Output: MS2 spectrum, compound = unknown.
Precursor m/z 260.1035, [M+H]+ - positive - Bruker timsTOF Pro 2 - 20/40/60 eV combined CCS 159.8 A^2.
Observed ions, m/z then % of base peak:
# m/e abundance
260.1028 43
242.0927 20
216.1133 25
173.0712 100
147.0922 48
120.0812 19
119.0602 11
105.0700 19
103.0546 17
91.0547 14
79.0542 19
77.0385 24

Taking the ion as [M+H]+, the neutral mass is 260.1035 - 1.0073 = 259.0962 Da.
A 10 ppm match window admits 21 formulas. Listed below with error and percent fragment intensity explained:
C6H19ClN5O2P -1.0 ppm, 86%
C13H13N3O3 +2.1 ppm, 100%
C8H14ClN7O +5.4 ppm, 77%
C7H14N7O2P +6.0 ppm, 100%
C11H10FN7 -7.5 ppm, 86%
Coverage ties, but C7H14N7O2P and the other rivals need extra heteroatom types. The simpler C13H13N3O3 is right (+2.1 ppm; RDBE 9).
Going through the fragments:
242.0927 C13H12N3O2+, loss of water (H2O)
216.1133 C12H14N3O+, loss of carbon dioxide (CO2)
173.0712 C10H9N2O+, loss of C3H5NO2
147.0922 C9H11N2+, loss of C4H3NO3
105.0700 C8H9+, loss of C5H5N3O3
79.0542 C6H7+, loss of C7H7N3O3
77.0385 C6H5+, loss of C7H9N3O3; phenyl
Correct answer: CCc1ccc(-c2noc(C3COC(=O)N3)n2)cc1 with formula C13H13N3O3
